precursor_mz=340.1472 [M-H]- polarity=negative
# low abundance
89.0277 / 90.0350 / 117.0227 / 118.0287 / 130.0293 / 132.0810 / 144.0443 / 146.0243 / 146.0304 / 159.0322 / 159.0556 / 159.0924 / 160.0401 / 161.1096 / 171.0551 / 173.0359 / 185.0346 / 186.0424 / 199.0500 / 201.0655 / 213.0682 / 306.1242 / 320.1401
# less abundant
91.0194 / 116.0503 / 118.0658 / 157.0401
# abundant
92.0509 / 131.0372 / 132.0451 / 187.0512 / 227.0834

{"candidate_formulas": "C21H24ClNO (-0.5 ppm), C19H20FN3O2 (+1.5 ppm), C11H21F6N3O2 (+2.0 ppm), C12H17F2N9O (+6.0 ppm); 45 CHNOPSFCl formulas within 10 ppm", "formula": "C19H20FN3O2", "fragments": "227.0834 C13H11N2O2-, 187.0512 C10H7N2O2-, 157.0401 C9H5N2O-, 132.0451 C8H6NO-, 131.0372 C8H5NO-, 118.0658 C8H8N-, 116.0503 C8H6N-, 92.0509 C6H6N-", "smiles": "CC(=O)Nc1cc(C(=O)N2CCC(Nc3ccccc3)C2)ccc1F", "instrument": "Bruker timsTOF Pro 2", "collision_energy": "60 eV", "ccs": "180.4"}
